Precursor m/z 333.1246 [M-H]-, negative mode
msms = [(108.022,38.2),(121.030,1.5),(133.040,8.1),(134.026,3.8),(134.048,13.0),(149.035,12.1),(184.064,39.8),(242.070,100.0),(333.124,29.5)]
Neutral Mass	334.1317
Candidate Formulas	C20H18N2O3 (+0.4 ppm), C14H23ClF4O2 (-1.2 ppm), C12H22N4O5S (+2.4 ppm), C8H21F2N6O4P (-3.4 ppm), C11H21F3N2O6 (-9.9 ppm); 65 CHNOPSFCl formulas within 10 ppm
Formula	C20H18N2O3
Precursor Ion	C20H17N2O3-
Rdbe	13
Smiles	O=C(COc1ccc(OCc2ccccc2)cc1)Nc1cccnc1
Instrument	Bruker timsTOF Pro 2
Collision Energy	20 eV
Ccs	187.8
